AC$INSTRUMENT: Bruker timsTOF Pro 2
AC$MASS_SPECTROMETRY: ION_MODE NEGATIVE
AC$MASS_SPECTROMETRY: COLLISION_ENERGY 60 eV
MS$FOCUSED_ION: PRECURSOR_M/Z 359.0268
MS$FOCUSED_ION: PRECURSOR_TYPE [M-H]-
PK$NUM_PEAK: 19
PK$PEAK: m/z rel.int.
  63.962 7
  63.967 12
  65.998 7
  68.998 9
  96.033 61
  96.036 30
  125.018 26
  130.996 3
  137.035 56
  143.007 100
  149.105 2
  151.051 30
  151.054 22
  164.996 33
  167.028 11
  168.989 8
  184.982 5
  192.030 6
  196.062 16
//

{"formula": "C14H14ClFN2O4S", "fragments": "143.007 C7H5ClF-, 137.035 C6H5N2O2-, 96.033 C4H4N2O-", "rdbe": "8", "smiles": "c1(F)cccc(Cl)c1CS(=O)(=O)C(C)C(=O)Nc1cc(C)no1"}
